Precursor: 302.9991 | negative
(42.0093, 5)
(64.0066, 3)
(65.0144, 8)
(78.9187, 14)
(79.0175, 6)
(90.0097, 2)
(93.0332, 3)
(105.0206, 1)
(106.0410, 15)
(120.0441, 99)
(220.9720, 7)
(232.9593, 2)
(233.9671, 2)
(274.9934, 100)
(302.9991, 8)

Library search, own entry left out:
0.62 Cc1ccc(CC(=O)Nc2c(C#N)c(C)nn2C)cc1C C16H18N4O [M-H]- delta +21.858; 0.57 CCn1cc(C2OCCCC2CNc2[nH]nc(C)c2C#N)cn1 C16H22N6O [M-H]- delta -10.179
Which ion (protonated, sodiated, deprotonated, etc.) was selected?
[M-H]-
Molecular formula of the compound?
C11H9BrN6
For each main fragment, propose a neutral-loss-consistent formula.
78.9187 Br-, 65.0144 C3HN2-
Structural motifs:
benzene ring; pyrazole; aryl bromide
Can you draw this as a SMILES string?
n1(-c2ccc(Br)cc2)nnnc1-c1cn[nH]c1C
Which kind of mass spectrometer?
Orbitrap ID-X, MSn scans merged into one pseudo-MS2
CE:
stepped or merged NCE 20/30/40/60
